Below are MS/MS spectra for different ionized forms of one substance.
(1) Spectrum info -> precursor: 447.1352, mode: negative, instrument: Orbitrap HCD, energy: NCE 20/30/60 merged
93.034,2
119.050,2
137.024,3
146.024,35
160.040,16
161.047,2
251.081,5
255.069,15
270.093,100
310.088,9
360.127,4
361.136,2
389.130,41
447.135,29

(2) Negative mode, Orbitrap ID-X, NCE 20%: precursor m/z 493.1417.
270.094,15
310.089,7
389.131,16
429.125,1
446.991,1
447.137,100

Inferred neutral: 448.1425 from 447.1352 as [M-H]-, 448.1435 from 493.1417 as [M+HCOO]-
Q: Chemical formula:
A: C25H21FN2O5
Q: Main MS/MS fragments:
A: from the [M-H]- precursor, 389.130 C23H18FN2O3-; 160.040 C9H6NO2-; 146.024 C8H4NO2-
Q: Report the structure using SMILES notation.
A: O=C(COc1cccc2c1CCN(Cc1ccc(F)cc1)C2=O)Nc1ccc2c(c1)OCO2
